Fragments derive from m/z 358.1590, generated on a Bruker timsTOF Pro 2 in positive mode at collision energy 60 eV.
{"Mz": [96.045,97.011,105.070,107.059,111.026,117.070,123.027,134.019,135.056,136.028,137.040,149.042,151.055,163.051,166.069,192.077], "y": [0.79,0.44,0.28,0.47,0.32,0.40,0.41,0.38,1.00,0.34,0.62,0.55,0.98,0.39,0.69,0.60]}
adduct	[M+H]+
formula	C19H23N3O2S
smiles	CCC1c2ccsc2CCN1C(=O)Cn1cnc(C2CCC2)cc1=O
